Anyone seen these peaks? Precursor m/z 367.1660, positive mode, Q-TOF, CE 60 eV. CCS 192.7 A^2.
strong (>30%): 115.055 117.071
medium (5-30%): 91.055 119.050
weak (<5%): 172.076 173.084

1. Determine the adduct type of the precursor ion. [M+H]+
2. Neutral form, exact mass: 366.1580
3. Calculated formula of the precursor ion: C21H23N2O4+
4. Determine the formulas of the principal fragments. 119.050 C8H7O+, 91.055 C7H7+
5. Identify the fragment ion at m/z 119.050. C8H7O+
6. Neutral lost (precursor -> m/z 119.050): C13H16N2O3
7. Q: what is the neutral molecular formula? C21H22N2O4
8. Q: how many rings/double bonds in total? 12
9. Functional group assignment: amide, alcohol, benzene ring
10. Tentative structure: Cc1ccccc1-c1cnc(COc2cccc(C(=O)NCC(C)O)c2)o1
